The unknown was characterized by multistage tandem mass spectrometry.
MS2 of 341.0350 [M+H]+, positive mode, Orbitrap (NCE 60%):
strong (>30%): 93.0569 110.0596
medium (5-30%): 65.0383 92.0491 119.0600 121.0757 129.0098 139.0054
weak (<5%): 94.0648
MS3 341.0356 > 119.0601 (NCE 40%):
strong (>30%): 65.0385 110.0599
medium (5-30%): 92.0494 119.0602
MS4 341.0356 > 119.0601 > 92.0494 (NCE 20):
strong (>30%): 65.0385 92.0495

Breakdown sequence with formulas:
C14H14ClN2O4S+ -(C7H7ClO4S)-> C7H7N2+ -(CHN)-> C6H6N+
FORMULA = C14H13ClN2O4S
SMILES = O=C(O)CN(Cc1ccccn1)S(=O)(=O)c1cccc(Cl)c1
